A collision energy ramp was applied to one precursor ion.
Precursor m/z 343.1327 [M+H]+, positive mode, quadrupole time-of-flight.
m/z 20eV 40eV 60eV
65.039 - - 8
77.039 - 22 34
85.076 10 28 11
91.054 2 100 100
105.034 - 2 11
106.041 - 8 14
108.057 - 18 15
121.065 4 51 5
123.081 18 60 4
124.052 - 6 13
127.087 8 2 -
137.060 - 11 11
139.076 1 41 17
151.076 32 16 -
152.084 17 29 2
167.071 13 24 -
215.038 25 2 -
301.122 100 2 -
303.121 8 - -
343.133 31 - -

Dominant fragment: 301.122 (C13H21N2O4S+) at low energy, 91.054 (C7H7+) at high energy.
FORMULA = C15H22N2O5S
SMILES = COc1cc(S(=O)(=O)N2CCN(C(C)=O)CC2)c(OC)cc1C
